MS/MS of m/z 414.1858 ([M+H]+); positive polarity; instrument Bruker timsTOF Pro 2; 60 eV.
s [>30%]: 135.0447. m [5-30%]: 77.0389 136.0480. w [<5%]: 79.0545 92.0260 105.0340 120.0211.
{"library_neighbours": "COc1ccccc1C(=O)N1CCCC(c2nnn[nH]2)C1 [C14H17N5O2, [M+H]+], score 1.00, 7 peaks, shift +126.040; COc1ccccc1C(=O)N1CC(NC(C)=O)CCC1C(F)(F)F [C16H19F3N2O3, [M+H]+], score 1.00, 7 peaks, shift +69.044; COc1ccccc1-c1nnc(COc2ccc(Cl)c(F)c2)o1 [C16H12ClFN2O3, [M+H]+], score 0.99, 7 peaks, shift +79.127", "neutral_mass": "413.1773", "formula": "C22H27N3O3S", "rdbe": "11", "smiles": "COc1ccccc1C(=O)N1C(C(=O)Nc2nc(C)c(C)s2)CC2CCCCC21"}
